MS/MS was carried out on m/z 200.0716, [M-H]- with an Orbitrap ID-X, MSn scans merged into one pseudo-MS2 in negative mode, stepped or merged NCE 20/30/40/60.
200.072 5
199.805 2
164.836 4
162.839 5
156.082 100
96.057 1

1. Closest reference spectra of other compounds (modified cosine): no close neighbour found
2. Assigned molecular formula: C12H11NO2
3. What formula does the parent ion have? C12H10NO2-
4. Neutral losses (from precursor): CO2 (carbon dioxide) to 156.082
5. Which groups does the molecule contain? carboxylic acid, benzene ring, pyridine
6. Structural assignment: Cc1ccc2cc(C(=O)O)c(C)nc2c1
